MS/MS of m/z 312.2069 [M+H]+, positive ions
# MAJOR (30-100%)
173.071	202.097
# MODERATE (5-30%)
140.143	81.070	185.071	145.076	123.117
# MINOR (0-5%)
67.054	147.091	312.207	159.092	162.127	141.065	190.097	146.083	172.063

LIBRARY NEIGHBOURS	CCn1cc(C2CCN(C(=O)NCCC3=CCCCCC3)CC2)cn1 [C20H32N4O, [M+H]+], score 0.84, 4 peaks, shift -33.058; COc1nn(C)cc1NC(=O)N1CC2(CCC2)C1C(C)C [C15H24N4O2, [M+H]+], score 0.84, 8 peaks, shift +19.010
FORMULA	C19H25N3O
FRAGMENTS	202.097 C11H12N3O+, 173.071 C10H9N2O+, 140.143 C9H18N+
SMILES	Cn1ccc2ccc(NC(=O)N3CC4CCCCCCC43)cc21
INSTRUMENT	Orbitrap ID-X
COLLISION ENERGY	30% (normalized)
